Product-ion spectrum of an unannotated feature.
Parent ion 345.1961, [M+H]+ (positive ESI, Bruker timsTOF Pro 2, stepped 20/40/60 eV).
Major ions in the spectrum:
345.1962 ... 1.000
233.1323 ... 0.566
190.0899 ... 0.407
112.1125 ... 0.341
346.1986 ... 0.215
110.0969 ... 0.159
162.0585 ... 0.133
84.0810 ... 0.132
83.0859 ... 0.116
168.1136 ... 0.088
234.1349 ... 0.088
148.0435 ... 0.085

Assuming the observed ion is [M+H]+, M is 345.1961 - 1.0073 = 344.1888 Da.
Elemental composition C15H28N4O3S (+1.8 ppm, RDBE 4), picked from 39 formulas within 10 ppm.
Peak-by-peak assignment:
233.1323 C10H21N2O2S+, loss of C5H8N2O
190.0899 C8H16NO2S+, loss of C7H13N3O
162.0585 C6H12NO2S+, loss of C9H17N3O
112.1125 C7H14N+, loss of C8H15N3O3S
110.0969 C7H12N+, loss of C8H17N3O3S
Substructure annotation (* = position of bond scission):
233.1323 *C(C)NC1CCN(S(C)(=O)=O)CC1CC
190.0899 *C1CCN(S(C)(=O)=O)CC1CC
112.1125 *C1CCN(*)CC1CC
110.0969 *C1CCN(*)CC1CC
Output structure CCC1CN(S(C)(=O)=O)CCC1NC(C)C(=O)N(C)CCC#N, formula C15H28N4O3S.
